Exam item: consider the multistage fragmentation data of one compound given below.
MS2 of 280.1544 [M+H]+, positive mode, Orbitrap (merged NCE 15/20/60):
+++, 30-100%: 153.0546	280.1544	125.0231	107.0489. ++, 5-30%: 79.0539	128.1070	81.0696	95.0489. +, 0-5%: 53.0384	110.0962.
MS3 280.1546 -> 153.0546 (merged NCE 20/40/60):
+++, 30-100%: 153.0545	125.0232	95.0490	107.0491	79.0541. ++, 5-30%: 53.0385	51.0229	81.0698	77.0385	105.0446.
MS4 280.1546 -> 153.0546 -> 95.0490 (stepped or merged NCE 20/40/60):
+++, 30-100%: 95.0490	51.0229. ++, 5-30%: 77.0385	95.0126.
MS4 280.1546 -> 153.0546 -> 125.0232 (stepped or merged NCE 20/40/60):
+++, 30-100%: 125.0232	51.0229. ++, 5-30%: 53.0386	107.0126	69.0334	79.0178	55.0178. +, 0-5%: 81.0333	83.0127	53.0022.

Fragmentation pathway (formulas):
C15H22NO4+ -(C7H13NO)-> C8H9O3+ -(C2H2O2)-> C6H7O+
C15H22NO4+ -(C7H13NO)-> C8H9O3+ -(C2H4)-> C6H5O3+
Question: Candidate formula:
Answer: C15H21NO4
Question: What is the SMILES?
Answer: CCc1oc(C(=O)O)cc1CN1CCCC2OCCC21
